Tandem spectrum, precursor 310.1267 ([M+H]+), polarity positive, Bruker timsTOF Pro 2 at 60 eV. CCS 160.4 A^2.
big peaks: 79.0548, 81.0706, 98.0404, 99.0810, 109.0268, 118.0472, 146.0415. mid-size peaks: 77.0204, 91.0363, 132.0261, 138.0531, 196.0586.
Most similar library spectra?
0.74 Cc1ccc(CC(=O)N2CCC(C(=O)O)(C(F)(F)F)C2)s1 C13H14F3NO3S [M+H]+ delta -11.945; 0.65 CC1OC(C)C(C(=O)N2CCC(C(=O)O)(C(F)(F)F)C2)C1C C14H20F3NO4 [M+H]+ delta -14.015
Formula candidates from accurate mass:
C16H20FNO2S (-1.5 ppm), C13H18F3NO4 (+2.0 ppm), C14H19F4NS (+6.4 ppm); 34 CHNOPSFCl formulas within 10 ppm
So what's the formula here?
C13H18F3NO4
Structural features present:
carboxylic acid, amide, pyrrolidine, trifluoromethyl
Which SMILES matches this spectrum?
O1CCCC(C)(C(=O)N2CCC(C(=O)O)(C(F)(F)F)C2)C1
